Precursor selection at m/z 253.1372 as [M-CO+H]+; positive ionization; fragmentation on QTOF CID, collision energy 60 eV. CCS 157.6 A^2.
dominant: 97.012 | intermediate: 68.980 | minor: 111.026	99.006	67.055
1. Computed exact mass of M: 280.1245
2. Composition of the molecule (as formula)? C14H20N2O2S
3. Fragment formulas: 97.012 C5H5S+
4. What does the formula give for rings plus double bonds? 6
5. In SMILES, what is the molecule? C1(C(C)C)C(=O)NCCN1C(=O)CCc1ccsc1
